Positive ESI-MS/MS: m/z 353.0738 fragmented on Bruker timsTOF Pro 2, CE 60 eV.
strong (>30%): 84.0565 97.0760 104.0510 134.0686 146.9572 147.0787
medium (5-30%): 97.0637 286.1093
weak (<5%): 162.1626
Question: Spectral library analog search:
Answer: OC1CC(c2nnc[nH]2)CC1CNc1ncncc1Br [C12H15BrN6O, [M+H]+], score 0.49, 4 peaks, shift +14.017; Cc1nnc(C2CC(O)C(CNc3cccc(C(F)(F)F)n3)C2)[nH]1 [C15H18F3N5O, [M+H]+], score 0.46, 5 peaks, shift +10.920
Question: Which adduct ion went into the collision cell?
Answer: [M+H]+
Question: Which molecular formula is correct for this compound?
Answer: C13H17BrN6O
Question: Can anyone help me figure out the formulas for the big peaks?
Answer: 84.0565 C3H6N3+
Question: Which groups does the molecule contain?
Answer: alcohol, pyrimidine, aryl bromide
Question: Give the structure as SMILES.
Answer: Cc1nnc(C2CC(O)C(CNc3ncncc3Br)C2)[nH]1
Question: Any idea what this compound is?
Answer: (1R,2R)-2-{[(5-bromopyrimidin-4-yl)amino]methyl}-4-(5-methyl-4H-1,2,4-triazol-3-yl)cyclopentan-1-ol
